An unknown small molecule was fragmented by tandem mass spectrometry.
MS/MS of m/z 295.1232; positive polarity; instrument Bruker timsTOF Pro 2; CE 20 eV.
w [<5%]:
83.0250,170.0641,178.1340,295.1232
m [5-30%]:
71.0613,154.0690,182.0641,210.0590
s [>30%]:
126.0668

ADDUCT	[M+H]+
NEUTRAL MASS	294.1150
PRECURSOR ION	C13H19N4O2S+
FRAGMENTS	182.0641 C9H12NOS+, 154.0690 C8H12NS+, 126.0668 C5H8N3O+
FORMULA	C13H18N4O2S
RDBE	7
GROUPS	aniline nitrogen, thiazole
SMILES	C1c2sc(=O)n(Cc3nc(N(C)C)no3)c2CCC1C
